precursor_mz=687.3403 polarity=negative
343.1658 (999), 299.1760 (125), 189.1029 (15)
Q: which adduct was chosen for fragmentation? [2M-H]-
Composition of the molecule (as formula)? C19H24N2O4
Detected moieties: carboxylic acid; amide; benzene ring; pyrrolidine
Propose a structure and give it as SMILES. O=C(O)c1cccc(C(=O)NC2CCN(C(=O)C3CCCCC3)C2)c1
Which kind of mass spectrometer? Bruker timsTOF Pro 2
Energy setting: 40 eV
Collision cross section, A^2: 267.5
